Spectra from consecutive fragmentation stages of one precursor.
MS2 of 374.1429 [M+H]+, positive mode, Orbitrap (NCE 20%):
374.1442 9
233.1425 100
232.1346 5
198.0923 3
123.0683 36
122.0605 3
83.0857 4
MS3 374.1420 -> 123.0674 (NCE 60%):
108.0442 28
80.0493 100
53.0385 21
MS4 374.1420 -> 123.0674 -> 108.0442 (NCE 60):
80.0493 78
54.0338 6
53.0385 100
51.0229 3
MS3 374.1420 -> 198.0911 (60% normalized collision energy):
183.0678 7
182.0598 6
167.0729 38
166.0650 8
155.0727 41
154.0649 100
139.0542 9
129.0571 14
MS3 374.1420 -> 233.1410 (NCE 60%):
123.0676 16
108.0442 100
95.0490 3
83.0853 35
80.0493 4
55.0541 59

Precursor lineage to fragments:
C20H24NO4S+ -(C13H15O3S)-> C7H9NO+ -(CH3)-> C6H6NO+
C20H24NO4S+ -(C7H12O3S)-> C13H12NO+
C20H24NO4S+ -(C6H5O2S)-> C14H19NO2+
{"formula": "C20H23NO4S", "smiles": "N(C(=O)C1CCCCC1)(c1ccc(OC)cc1)S(=O)(=O)c1ccccc1"}
